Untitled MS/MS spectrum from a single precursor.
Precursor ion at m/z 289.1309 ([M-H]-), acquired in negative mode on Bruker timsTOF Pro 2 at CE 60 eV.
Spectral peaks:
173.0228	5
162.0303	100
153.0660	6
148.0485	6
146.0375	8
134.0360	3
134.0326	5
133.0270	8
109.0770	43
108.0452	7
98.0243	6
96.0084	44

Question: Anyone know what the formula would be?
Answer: C14H18N4O3
Question: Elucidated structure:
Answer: CCCn1cc(C(=O)N(C2CC2)C2CC(=O)NC2=O)cn1
